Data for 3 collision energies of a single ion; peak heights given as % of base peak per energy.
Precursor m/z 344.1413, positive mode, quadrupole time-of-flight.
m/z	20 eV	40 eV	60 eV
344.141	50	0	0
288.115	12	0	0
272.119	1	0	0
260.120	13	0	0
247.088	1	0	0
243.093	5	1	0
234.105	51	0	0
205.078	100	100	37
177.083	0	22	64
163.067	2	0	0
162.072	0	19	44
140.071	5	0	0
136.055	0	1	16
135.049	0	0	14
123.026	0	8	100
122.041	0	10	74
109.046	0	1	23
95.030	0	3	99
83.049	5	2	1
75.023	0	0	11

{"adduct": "[M+H]+", "fragments": "288.115 C15H15FN3O2+, 260.120 C14H15FN3O+, 234.105 C12H13FN3O+, 205.078 C11H10FN2O+, 177.083 C10H10FN2+, 109.046 C7H6F+, 95.030 C6H4F+, 75.023 C6H3+", "formula": "C18H18FN3O3", "smiles": "C#CCOC(C)C(=O)N1CC(C)(c2nnc(-c3cccc(F)c3)o2)C1"}
